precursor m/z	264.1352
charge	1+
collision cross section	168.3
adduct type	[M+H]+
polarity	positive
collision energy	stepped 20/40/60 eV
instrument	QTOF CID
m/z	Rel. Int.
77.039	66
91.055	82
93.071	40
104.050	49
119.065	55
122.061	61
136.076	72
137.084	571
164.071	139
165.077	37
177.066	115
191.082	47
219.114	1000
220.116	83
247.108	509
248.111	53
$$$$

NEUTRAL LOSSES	H3N (ammonia) to 247.108; CH3NO (formamide (or NH3 + CO)) to 219.114
FORMULA	C13H17N3O3
GROUPS	amide, phenol, pyridine
SMILES	CC(C)c1cc(C(=O)NC2(C(N)=O)CC2)cc(O)n1
